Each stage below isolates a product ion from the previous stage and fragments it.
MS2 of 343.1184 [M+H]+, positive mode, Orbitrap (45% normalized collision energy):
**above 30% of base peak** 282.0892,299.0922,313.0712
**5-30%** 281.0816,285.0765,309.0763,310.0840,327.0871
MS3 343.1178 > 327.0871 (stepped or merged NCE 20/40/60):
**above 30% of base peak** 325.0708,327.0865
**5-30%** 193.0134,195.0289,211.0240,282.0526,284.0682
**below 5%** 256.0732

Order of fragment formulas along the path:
C19H19O6+ -(CH4)-> C18H15O6+
Neutral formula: C19H18O6. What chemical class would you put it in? Phenylpropanoids and polyketides > Flavonoids > O-methylated flavonoids. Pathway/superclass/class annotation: Shikimates and Phenylpropanoids; Flavonoids. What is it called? Scutellarein tetramethyl ether. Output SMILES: COc1ccc(-c2cc(=O)c3c(OC)c(OC)c(OC)cc3o2)cc1.
